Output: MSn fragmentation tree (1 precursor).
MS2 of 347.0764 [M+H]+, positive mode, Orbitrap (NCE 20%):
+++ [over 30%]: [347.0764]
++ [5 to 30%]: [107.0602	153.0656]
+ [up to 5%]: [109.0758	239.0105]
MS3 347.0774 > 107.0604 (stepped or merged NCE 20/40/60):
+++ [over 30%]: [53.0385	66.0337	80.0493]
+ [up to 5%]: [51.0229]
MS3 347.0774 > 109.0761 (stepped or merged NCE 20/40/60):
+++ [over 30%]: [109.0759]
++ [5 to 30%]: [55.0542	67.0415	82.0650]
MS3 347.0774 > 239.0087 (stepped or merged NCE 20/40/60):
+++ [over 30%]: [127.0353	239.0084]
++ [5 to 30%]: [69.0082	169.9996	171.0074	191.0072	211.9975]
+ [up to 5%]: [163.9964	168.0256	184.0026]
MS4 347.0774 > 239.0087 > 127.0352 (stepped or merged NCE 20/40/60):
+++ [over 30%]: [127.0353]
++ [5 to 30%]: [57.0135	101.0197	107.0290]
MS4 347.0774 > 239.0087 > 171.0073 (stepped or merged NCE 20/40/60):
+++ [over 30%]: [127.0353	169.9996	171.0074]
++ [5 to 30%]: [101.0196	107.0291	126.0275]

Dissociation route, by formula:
C16H13F2N4OS+ -(C10H6F2N2OS)-> C6H7N2+
C16H13F2N4OS+ -(C10H4F2N2OS)-> C6H9N2+
C16H13F2N4OS+ -(C6H8N2)-> C10H5F2N2OS+
formula	C16H12F2N4OS
smiles	Cc1ncnc(C(=O)Nc2nc(-c3ccc(F)cc3F)cs2)c1C
name	N-[4-(2,4-Difluorophenyl)-1,3-thiazol-2-yl]-5,6-dimethylpyrimidine-4-carboxamide
